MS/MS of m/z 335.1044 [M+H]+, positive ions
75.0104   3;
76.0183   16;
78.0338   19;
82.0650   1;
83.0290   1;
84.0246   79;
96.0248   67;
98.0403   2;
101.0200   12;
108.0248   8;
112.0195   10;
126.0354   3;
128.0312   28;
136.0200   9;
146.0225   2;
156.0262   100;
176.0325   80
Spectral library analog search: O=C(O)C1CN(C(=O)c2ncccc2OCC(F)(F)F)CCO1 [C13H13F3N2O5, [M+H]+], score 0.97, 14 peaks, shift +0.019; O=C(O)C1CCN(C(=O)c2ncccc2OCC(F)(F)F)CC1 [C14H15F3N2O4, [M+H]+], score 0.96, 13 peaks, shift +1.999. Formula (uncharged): C14H17F3N2O2S. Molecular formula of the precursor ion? C14H18F3N2O2S+. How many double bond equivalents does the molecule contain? 6. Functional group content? amide, thioether, pyridine, pyrrolidine, trifluoromethyl. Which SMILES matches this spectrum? CSCC1CCN(C(=O)c2ncccc2OCC(F)(F)F)C1. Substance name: 2-{3-[(methylsulfanyl)methyl]pyrrolidine-1-carbonyl}-3-(2,2,2-trifluoroethoxy)pyridine. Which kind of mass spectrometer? Bruker timsTOF Pro 2. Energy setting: 60 eV. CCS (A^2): 168.8.
